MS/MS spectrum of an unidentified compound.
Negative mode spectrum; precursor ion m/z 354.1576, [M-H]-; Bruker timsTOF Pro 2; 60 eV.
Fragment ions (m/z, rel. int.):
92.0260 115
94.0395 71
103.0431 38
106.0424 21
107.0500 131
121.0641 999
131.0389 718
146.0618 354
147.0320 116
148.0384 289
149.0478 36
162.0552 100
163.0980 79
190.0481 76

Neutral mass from [M-H]-: 354.1576 + 1.0073 = 355.1649 Da.
47 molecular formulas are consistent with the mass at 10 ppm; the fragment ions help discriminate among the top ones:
C18H21N5O3 +1.2 ppm, 100%
C15H22FN5O4 -2.0 ppm, 100%
C13H22ClN9O +3.6 ppm, 100%
C12H22N9O2P +4.1 ppm, 100%
Tied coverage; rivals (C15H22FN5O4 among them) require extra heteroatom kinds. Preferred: C18H21N5O3, +1.2 ppm, RDBE 11.
Assigned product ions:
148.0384 C8H6NO2-, loss of C10H14N4O
147.0320 C6H3N4O-, loss of C12H17NO2
146.0618 C9H8NO-, loss of C9H12N4O2
107.0500 C7H7O-, loss of C11H13N5O2
92.0260 C4H2N3-, loss of C14H18N2O3
Give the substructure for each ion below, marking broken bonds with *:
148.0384 *NC(=O)c1cccc(OC)c1
147.0320 *C(=O)N1CCn2c(*)nnc2C1
107.0500 *c1cccc(OC)c1
It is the C18H21N5O3 compound drawn as COc1cccc(C(=O)NCC(=O)N2CCn3c(nnc3C3CC3)C2)c1.
